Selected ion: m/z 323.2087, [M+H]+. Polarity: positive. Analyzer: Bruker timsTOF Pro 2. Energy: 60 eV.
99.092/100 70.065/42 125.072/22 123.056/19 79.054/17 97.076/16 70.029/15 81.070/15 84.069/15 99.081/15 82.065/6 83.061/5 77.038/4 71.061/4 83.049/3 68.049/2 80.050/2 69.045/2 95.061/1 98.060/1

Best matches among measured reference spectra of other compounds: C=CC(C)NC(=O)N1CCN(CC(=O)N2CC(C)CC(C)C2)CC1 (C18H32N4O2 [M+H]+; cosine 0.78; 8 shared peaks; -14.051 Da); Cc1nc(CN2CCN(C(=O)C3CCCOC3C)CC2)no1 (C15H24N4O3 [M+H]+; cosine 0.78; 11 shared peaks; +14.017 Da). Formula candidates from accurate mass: C9H26N10OS (+0.8 ppm), C16H26N4O3 (+2.9 ppm), C14H23FN8 (-4.8 ppm); 17 CHNOPSFCl formulas within 10 ppm. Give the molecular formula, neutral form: C16H26N4O3. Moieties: amide, tertiary amine, piperazine. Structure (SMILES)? CCc1nc(CN2CCN(C(=O)C3CCCOC3C)CC2)no1.
